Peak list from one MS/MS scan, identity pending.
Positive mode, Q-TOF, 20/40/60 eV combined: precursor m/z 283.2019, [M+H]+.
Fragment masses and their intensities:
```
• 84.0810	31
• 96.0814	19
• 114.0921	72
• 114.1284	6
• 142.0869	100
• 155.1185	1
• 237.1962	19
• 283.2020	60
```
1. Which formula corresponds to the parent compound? C15H26N2O3
2. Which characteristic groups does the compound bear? carboxylic acid; amide; tertiary amine; piperidine
3. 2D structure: CN(C(=O)CN1CCCCC1C(=O)O)C1CCCCC1
4. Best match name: 1-{[cyclohexyl(methyl)carbamoyl]methyl}piperidine-2-carboxylic acid
